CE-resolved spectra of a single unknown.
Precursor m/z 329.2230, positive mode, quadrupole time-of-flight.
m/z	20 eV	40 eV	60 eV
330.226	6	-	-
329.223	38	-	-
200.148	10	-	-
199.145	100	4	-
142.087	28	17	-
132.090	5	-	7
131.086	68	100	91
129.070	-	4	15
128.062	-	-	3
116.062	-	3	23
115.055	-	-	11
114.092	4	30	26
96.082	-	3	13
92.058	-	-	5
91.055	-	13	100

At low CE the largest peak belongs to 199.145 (C10H19N2O2+); by high CE, 91.055 (C7H7+) is largest.
1. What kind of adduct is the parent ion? [M+H]+
2. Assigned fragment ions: 199.145 C10H19N2O2+, 142.087 C7H12NO2+, 131.086 C10H11+, 129.070 C10H9+, 116.062 C9H8+, 115.055 C9H7+, 114.092 C6H12NO+, 96.082 C6H10N+
3. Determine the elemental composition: C20H28N2O2
4. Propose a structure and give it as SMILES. c1ccc2c(c1)C(N1CCC(C(O)C(=O)NC3CC3)CC1)CCC2
5. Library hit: N-cyclopropyl-2-hydroxy-2-[1-(1,2,3,4-tetrahydronaphthalen-1-yl)piperidin-4-yl]acetamide
